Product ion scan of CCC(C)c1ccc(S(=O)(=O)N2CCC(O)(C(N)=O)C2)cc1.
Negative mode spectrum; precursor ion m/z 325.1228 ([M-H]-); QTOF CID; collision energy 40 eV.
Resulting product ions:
large (over 30%) | 133.1022 [C10H13-]; 197.0643 [C10H13O2S-]
medium (5 to 30%) | 226.0906 [C11H16NO2S-]
small (up to 5%) | 63.9621 [O2S-]; 149.0973; 162.1278; 162.1320; 212.0752 [C10H14NO2S-]; 254.0866 [C12H16NO3S-]; 280.1010 [C14H18NO3S-]
CCS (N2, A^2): 177.0
